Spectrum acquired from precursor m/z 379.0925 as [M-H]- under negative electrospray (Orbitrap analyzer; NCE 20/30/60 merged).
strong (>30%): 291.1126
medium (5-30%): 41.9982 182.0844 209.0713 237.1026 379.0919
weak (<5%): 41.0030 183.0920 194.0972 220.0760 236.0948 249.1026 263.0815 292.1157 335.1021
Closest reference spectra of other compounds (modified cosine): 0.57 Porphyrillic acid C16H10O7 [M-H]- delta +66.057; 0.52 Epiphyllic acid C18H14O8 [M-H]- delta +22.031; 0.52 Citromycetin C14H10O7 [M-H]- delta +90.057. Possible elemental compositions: C12H26ClO9P (-1.4 ppm), C11H26FN2O5PS2 (-1.8 ppm), C11H24O12S (+2.4 ppm), C20H16N2O6 (-2.8 ppm), C20H22ClFO2S (-4.0 ppm); 83 CHNOPSFCl formulas within 5 ppm. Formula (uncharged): C20H16N2O6. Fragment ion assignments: 291.1126 C18H15N2O2-, 237.1026 C15H13N2O-, 209.0713 C13H9N2O-. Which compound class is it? Biphenyls and derivatives. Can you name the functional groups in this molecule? carboxylic acid; amide; benzene ring. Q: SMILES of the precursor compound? O=C(O)C=CC(=O)Nc1ccc(-c2ccc(NC(=O)C=CC(=O)O)cc2)cc1.
